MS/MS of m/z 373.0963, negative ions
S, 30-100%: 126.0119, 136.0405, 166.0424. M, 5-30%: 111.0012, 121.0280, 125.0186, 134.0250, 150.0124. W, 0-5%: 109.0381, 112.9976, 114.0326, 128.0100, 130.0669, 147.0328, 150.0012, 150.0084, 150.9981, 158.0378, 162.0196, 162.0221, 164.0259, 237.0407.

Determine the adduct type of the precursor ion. [M-H]-
Formula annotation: C19H19ClN2O4
Which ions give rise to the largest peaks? 166.0424 C9H9ClN-, 150.0124 C8H5ClN-, 136.0405 C7H6NO2-, 134.0250 C7H4NO2-, 126.0119 C6H5ClN-, 125.0186 C7H6Cl-, 111.0012 C6H4Cl-
Molecular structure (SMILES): COc1cc(CNC(=O)C2CCN(c3ccc(Cl)cc3)C2=O)ccc1O
Instrument: Bruker timsTOF Pro 2
CE: 60 eV
CCS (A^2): 191.0
